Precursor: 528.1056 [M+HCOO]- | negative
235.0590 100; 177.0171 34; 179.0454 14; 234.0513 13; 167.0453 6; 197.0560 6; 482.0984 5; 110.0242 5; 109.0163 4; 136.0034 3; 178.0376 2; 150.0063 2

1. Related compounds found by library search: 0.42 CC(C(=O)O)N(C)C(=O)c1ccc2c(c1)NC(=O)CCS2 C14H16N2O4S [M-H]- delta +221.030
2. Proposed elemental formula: C24H19F2N3O4S
3. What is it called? Baloxavir
4. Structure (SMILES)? O=C1c2c(O)c(=O)ccn2N(C2c3ccccc3SCc3c2ccc(F)c3F)C2COCCN12
5. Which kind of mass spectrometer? Orbitrap ID-X
6. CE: merged NCE 15/20/60
